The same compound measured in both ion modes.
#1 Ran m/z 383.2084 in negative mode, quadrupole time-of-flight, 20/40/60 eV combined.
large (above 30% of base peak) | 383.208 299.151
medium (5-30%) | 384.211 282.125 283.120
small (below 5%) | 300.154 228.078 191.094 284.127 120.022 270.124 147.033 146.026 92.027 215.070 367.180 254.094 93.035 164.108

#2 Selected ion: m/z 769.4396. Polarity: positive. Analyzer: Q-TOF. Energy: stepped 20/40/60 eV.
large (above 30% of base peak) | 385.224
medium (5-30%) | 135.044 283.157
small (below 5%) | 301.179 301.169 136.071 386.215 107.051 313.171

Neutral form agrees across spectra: 384.2157 from 383.2084 as [M-H]-, 384.2162 from 769.4396 as [2M+H]+.
1. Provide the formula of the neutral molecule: C21H28N4O3
2. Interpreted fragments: from the [2M+H]+ precursor, 385.224 C21H29N4O3+, 283.157 C16H19N4O+, 135.044 C8H7O2+
3. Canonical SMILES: COc1ccc(C(=O)Nc2c[nH]nc2C2CCCN(C(=O)CC(C)C)C2)cc1
4. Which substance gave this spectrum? 4-methoxy-N-{3-[1-(3-methylbutanoyl)piperidin-3-yl]-1H-pyrazol-4-yl}benzamide
